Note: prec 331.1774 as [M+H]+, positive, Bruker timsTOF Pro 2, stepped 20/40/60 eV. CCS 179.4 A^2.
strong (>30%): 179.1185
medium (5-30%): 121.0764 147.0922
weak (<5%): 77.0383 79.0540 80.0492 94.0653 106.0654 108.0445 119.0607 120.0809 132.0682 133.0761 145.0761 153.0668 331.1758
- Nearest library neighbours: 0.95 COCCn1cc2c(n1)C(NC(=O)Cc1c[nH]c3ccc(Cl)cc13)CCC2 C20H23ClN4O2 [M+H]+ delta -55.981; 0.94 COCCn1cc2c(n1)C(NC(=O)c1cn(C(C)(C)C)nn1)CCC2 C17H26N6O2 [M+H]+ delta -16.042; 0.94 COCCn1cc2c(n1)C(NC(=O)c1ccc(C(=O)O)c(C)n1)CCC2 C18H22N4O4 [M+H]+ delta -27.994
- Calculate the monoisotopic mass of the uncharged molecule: 330.1692
- Suggest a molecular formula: C17H22N4O3
- Precursor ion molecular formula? C17H23N4O3+
- Functional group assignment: amide; methoxy; pyridine; pyrazole
- Tentative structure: C1CCC(NC(=O)c2cc(OC)ccn2)c2nn(CCOC)cc21
- Chemical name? 4-methoxy-N-[2-(2-methoxyethyl)-4,5,6,7-tetrahydro-2H-indazol-7-yl]pyridine-2-carboxamide
